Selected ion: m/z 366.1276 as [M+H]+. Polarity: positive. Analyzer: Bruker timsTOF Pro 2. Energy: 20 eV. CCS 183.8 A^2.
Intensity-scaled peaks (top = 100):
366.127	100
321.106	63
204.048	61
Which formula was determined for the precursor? C20H20N3O2S+
Fragment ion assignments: 321.106 C19H17N2OS+; 204.048 C11H10NOS+
Formula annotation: C20H19N3O2S
Which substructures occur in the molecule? amide, methoxy, aniline nitrogen, benzene ring, thiazole
Suggested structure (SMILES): COc1ccccc1-c1nc(CN2c3ccccc3CC2C(N)=O)cs1
